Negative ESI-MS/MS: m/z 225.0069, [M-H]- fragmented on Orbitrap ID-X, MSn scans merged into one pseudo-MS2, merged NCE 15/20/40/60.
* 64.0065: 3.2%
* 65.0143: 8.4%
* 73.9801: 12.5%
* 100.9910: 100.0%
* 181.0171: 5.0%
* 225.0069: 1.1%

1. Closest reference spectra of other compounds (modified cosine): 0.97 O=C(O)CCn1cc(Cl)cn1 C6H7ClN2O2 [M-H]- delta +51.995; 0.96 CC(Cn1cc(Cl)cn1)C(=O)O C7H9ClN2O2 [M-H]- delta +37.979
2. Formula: C9H7ClN2O3
3. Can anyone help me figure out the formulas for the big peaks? 181.0171 C8H6ClN2O-; 100.9910 C3H2ClN2-; 65.0143 C3HN2-
4. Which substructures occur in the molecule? carboxylic acid, furan, pyrazole, aryl chloride
5. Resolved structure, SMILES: O=C(O)c1ccc(Cn2cc(Cl)cn2)o1
